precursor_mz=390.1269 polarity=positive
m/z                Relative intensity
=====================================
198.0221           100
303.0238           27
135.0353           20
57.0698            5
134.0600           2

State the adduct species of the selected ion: [M+H]+. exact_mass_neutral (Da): 389.1209. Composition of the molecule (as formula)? C19H20FN3O3S. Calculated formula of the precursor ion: C19H21FN3O3S+. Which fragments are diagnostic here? 57.0698 = butyl cation. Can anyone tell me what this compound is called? N-BUTYL-2-[3-(4-FLUOROPHENYL)-1,2,4-OXADIAZOL-5-YL]-N-METHYLBENZENE-1-SULFONAMIDE. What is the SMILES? CCCCN(C)S(=O)(=O)c1ccccc1-c1nc(-c2ccc(F)cc2)no1. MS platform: Orbitrap ID-X. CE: NCE 30.
